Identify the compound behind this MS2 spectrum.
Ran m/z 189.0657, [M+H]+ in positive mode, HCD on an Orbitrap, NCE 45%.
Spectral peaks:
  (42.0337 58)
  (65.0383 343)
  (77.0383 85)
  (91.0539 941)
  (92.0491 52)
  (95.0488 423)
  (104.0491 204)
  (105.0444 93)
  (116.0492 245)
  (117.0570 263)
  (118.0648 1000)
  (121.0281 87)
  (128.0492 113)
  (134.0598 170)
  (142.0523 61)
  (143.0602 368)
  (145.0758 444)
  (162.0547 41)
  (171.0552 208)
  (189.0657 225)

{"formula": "C10H8N2O2", "smiles": "c1cc(C(=O)O)cc(-n2cccn2)c1", "name": "3-(1H-pyrazol-1-yl)benzoic acid"}
